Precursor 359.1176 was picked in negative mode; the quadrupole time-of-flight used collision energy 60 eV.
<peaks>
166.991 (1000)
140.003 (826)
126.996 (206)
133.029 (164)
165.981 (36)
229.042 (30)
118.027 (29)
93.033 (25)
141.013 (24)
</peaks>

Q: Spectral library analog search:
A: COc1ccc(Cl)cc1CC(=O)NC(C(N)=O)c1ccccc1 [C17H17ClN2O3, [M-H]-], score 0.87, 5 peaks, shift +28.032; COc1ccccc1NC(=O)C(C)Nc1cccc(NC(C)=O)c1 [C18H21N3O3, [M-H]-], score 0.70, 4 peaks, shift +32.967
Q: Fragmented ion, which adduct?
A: [M-H]-
Q: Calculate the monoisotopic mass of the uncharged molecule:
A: 360.1241
Q: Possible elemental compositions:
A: C19H21ClN2O3 (+2.2 ppm), C9H16F4N8O3 (-9.1 ppm), C16H23Cl2FN4 (-9.7 ppm); 100 CHNOPSFCl formulas within 10 ppm
Q: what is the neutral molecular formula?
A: C19H21ClN2O3
Q: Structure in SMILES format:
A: CCOc1c(Cl)cccc1CC(=O)NC(C)(C(N)=O)c1ccccc1
